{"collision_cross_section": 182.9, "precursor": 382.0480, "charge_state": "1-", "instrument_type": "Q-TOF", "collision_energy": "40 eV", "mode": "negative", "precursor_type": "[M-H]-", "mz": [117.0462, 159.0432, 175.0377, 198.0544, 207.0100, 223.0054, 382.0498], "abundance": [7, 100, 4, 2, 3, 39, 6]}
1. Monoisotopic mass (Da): 383.0551
2. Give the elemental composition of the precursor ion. C16H11F3N3O3S-
3. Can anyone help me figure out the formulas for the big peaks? 223.0054 C8H6F3O2S-; 159.0432 C8H6F3-; 117.0462 C7H5N2-
4. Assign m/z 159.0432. C8H6F3-
5. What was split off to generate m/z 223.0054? C8H5N3O
6. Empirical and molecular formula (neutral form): C16H12F3N3O3S
7. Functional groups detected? aniline nitrogen; sulfonamide; benzene ring; pyridine; trifluoromethyl
8. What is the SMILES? Cc1ccc(S(=O)(=O)Nc2cc(-c3cccnc3)on2)cc1C(F)(F)F
